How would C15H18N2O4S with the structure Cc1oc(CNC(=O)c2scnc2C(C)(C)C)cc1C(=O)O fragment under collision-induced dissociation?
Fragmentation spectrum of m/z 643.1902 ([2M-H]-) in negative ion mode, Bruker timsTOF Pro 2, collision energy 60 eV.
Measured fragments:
93.035=9 C6H5O-
108.046=25 C6H6NO-
113.043=55
136.040=100 C7H6NO2-
137.023=5 C7H5O3-
137.026=5
140.054=79 C7H10NS-
148.039=10 C8H6NO2-
148.046=7
205.008=25 C9H5N2O2S-
222.095=4
250.090=11
